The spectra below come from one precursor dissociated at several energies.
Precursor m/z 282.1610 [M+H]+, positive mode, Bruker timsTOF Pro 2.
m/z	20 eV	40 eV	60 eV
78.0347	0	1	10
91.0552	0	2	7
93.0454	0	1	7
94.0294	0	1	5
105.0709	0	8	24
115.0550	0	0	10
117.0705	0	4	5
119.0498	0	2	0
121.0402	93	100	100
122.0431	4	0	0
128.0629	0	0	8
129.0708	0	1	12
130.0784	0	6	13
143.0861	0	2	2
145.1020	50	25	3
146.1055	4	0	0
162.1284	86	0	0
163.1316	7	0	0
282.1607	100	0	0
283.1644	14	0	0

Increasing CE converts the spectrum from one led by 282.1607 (C17H20N3O+) to one led by 121.0402 (C6H5N2O+).
1. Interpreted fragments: 162.1284 C11H16N+; 145.1020 C11H13+; 130.0784 C10H10+; 129.0708 C10H9+; 121.0402 C6H5N2O+; 115.0550 C9H7+; 105.0709 C8H9+
2. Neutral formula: C17H19N3O
3. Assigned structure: Cc1cccc(C2CCCN2C(=O)Nc2cccnc2)c1
4. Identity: 2-(3-methylphenyl)-N-(pyridin-3-yl)pyrrolidine-1-carboxamide
